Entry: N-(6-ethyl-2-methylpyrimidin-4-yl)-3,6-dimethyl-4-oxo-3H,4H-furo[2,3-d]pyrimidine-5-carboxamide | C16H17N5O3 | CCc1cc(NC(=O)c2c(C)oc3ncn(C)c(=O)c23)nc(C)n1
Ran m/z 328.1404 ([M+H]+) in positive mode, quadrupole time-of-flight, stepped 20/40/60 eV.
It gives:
dominant [over 30%]	191.0460 [C9H7N2O3+] / 328.1415 [C16H18N5O3+]
intermediate [5 to 30%]	98.0606 / 138.1031 [C7H12N3+] / 139.0880 / 150.0190
minor [up to 5%]	97.0767 / 122.0241 / 123.0795 / 190.0618 [C9H8N3O2+] / 209.0563
